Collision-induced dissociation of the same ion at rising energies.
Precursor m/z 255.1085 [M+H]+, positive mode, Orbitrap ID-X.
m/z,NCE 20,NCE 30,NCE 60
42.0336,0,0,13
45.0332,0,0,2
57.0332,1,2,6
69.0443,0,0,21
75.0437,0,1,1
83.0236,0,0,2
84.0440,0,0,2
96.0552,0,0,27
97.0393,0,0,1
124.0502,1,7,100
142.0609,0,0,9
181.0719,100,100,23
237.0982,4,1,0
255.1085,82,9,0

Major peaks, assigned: 181.0719 C7H9N4O2+. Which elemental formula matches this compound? C10H14N4O4. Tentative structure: Cn1c(=O)c2c(ncn2CC(O)CO)n(C)c1=O. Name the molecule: dyphylline. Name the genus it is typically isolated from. Haplophyllum.
